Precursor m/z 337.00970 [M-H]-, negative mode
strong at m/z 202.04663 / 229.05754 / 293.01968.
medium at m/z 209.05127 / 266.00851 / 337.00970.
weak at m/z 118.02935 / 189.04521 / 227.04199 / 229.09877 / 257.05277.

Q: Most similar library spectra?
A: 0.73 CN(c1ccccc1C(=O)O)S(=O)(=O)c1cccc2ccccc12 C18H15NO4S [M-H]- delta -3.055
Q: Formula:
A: C14H8F2N2O4S
Q: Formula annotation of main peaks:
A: 293.01968 C13H7F2N2O2S-, 266.00851 C12H6F2NO2S-
Q: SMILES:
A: N#Cc1ccccc1S(=O)(=O)Nc1cc(F)c(F)cc1C(=O)O
Q: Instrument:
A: Orbitrap ID-X
Q: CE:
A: NCE 30
